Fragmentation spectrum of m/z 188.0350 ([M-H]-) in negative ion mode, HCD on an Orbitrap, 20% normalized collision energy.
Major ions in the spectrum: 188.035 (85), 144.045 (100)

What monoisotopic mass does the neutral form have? 189.0426
Candidate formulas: C8H9F2NS (-0.5 ppm), C10H7NO3 (-1.7 ppm), C5H8ClN5O (+2.9 ppm)
Neutral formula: C10H7NO3
Major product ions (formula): 144.045 C9H6NO-
In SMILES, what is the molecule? O=C(O)c1ncc2ccccc2c1O
What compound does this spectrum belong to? 4-hydroxyisoquinoline-3-carboxylic acid
